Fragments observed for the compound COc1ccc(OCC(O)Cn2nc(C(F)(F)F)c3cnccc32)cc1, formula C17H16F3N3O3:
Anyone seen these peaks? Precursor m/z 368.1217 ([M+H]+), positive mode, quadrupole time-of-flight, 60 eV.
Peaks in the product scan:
over 30%: 200.044
5 to 30%: 104.037 / 105.045 / 132.056 / 140.031 / 168.038 / 181.046 / 188.044 / 228.075
up to 5%: 113.020 / 151.054 / 160.038
Collision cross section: 184.0
